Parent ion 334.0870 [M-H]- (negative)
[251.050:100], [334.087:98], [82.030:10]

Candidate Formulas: C15H17N3O4S (+0.9 ppm), C13H22NO5PS (-4.0 ppm), C20H14FNO3 (-4.5 ppm), C8H20ClFN5O4P (+5.2 ppm), C15H17F4NOS (-7.2 ppm); 75 CHNOPSFCl formulas within 10 ppm
Formula: C15H17N3O4S
Smiles: Cc1cnc(CNS(=O)(=O)c2ccc3c(c2)CCCC(=O)N3)o1
Instrument: Bruker timsTOF Pro 2
Collision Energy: 20 eV
Ccs: 178.6
